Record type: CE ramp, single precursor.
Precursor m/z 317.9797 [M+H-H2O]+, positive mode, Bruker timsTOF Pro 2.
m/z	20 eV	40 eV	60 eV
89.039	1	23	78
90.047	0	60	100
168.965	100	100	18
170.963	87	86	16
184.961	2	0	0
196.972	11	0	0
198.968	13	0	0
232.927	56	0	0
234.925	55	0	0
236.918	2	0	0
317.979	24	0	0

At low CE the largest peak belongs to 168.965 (C7H6Br+); by high CE, 90.047 (C7H6+) is largest.
Based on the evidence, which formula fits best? C11H14BrNO4S. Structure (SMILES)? Cc1ccc(Br)cc1S(=O)(=O)NCCCC(=O)O.
